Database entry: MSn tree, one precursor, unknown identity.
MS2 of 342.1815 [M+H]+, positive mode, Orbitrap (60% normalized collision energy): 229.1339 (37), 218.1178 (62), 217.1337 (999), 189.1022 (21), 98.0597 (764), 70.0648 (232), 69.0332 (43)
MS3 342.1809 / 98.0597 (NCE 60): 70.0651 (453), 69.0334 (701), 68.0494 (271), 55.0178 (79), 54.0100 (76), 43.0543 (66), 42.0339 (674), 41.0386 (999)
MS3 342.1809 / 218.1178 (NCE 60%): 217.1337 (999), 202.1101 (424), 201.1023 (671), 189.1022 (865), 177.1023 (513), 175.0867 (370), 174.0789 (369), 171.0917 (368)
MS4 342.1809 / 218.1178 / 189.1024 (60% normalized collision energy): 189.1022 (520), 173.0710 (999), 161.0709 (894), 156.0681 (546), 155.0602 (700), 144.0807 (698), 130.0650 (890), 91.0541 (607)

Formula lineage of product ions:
C19H24N3O3+, minus C14H16N2O2 gives C5H8NO+
1. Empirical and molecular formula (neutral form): C19H23N3O3
2. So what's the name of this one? Coluracetam
3. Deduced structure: Cc1oc2nc3c(c(NC(=O)CN4CCCC4=O)c2c1C)CCCC3
